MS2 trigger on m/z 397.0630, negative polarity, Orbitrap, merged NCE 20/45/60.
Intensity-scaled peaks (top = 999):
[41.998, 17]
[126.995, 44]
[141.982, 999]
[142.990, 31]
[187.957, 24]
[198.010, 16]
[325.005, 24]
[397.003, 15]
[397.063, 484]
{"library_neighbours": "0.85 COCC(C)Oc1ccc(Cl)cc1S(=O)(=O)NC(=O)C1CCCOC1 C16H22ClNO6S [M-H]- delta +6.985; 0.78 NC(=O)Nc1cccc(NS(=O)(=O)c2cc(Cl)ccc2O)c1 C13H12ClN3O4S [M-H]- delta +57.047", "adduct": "[M-H]-", "neutral_mass": "398.0703", "formula": "C17H19ClN2O5S", "smiles": "COCC(C)Oc1ccc(Cl)cc1S(=O)(=O)NC(=O)c1ccnc(C)c1"}
